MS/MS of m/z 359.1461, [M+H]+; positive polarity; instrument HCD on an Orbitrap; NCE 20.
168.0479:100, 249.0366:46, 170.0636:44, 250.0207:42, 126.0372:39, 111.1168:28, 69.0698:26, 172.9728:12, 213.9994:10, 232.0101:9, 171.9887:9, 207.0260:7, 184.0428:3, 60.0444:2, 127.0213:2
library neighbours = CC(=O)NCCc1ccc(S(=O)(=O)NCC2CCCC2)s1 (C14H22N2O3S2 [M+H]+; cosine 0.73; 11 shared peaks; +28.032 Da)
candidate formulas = C16H26N2O3S2 (+0.9 ppm), C12H22F3N4O3P (+1.8 ppm), C13H19FN6O5 (-3.6 ppm); 45 CHNOPSFCl formulas within 5 ppm
formula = C16H26N2O3S2
fragments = 170.0636 C8H12NOS+, 168.0479 C8H10NOS+, 126.0372 C6H8NS+, 111.1168 C8H15+, 69.0698 C5H9+
rdbe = 5
smiles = CC(=O)NCCc1ccc(S(=O)(=O)NC2CCCCCCC2)s1
